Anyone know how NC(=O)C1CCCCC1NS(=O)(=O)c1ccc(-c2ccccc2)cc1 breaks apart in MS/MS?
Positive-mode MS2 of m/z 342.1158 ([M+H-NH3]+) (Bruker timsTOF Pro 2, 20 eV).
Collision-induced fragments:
m/z 79.054/4 81.070/12 108.082/9 109.065/100 153.070/12 169.065/2 181.077/7 216.047/18 217.032/50 219.025/3 234.056/3 342.115/47
CCS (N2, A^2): 186.6
